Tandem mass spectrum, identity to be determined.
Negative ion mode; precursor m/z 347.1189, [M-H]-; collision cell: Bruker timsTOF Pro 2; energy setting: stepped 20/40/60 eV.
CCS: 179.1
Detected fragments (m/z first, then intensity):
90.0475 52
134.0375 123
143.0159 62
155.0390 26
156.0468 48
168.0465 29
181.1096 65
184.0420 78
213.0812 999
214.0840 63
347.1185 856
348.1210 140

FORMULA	C16H20N4O3S
SMILES	CCn1c(SCc2cccc(C(=O)O)c2)nnc1N1CCOCC1
